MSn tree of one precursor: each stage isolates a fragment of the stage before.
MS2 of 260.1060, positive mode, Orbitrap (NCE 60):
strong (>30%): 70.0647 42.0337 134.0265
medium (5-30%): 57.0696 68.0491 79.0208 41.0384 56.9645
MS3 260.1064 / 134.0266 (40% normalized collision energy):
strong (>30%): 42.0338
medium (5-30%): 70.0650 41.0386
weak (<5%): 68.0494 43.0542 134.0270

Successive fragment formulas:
C10H18N3O3S+, minus C6H10N2O gives C4H8NO2S+
adduct: [M+H]+
formula: C10H17N3O3S
smiles: CC(C)(C)c1nc(CN2CCCS2(=O)=O)no1
